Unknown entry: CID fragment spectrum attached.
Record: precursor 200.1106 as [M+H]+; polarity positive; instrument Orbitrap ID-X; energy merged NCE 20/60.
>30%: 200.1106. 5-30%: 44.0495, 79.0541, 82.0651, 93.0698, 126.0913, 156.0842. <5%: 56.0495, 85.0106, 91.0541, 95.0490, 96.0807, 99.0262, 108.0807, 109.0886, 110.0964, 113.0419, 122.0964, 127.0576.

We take [M+H]+, so the intact neutral weighs 200.1106 - 1.0073 = 199.1033 Da.
Within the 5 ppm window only C10H17NOS is returned (error +1.2 ppm, RDBE 3).
Product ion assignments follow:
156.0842 C8H14NS+, loss of C2H4O
126.0913 C7H12NO+, loss of C3H6S
93.0698 C7H9+, loss of C3H9NOS
79.0541 C6H7+, loss of C4H11NOS
44.0495 C2H6N+, loss of C8H12OS
Annotated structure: Cevimeline (C10H17NOS), CC1OC2(CS1)CN1CCC2CC1
Heads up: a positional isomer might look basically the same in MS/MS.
